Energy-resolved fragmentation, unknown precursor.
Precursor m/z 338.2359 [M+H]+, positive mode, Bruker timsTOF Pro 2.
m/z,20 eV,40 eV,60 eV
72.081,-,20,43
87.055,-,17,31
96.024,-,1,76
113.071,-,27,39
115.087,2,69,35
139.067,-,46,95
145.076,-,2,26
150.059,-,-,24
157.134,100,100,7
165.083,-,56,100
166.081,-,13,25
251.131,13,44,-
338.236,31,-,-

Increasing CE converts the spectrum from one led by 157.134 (C8H17N2O+) to one led by 165.083 (C9H10FN2+).
Fragments	251.131 C12H16FN4O+; 165.083 C9H10FN2+; 157.134 C8H17N2O+; 150.059 C8H7FN2+; 145.076 C9H9N2+; 139.067 C7H8FN2+; 115.087 C5H11N2O+; 113.071 C5H9N2O+
Formula	C17H28FN5O
Smiles	CCN(CCNC(=O)N1CCN(c2ncccc2F)CC1)C(C)C
Name	N-{2-[ethyl(propan-2-yl)amino]ethyl}-4-(3-fluoropyridin-2-yl)piperazine-1-carboxamide
